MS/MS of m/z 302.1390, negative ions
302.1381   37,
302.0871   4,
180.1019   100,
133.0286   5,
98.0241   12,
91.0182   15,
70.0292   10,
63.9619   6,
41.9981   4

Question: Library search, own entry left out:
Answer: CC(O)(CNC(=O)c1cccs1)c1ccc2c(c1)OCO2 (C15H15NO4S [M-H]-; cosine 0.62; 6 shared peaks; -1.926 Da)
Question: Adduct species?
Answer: [M-H]-
Question: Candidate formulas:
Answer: C11H22N5O3P (+0.8 ppm), C17H21NO4 (-2.6 ppm), C8H20F3N7S (+3.2 ppm); 12 CHNOPSFCl formulas within 5 ppm
Question: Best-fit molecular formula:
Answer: C17H21NO4
Question: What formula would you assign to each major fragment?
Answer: 180.1019 C10H14NO2-; 133.0286 C8H5O2-; 98.0241 C4H4NO2-; 91.0182 C6H3O-; 70.0292 C3H4NO-; 41.9981 CNO-
Question: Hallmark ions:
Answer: 41.9981 = cyanate
Question: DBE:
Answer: 8
Question: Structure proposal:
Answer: CC(O)(CNC(=O)C1CC=CCC1)c1ccc2c(c1)OCO2
Question: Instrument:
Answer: Orbitrap ID-X
Question: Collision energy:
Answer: merged NCE 20/30/60
